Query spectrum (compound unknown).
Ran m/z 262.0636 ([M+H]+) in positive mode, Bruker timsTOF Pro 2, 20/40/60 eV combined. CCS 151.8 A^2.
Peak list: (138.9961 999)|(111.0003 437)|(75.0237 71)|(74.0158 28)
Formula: C14H12ClNO2
Smiles: COc1ccccc1NC(=O)c1ccccc1Cl
